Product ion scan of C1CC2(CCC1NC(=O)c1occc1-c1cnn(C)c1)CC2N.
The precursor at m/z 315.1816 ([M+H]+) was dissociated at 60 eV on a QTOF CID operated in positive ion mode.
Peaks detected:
major [over 30%] at m/z 119.0612 [C7H7N2+] / 175.0512 [C9H7N2O2+].
moderate [5 to 30%] at m/z 77.0401 [C6H5+] / 78.0356 [C5H4N+] / 79.0556 [C6H7+] / 91.0554 [C7H7+] / 92.0505 [C6H6N+] / 106.0297 [C6H4NO+] / 124.1131 [C8H14N+] / 134.0245 [C7H4NO2+] / 147.0559 [C8H7N2O+] / 160.0279 [C8H4N2O2+].
Collision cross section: 175.0
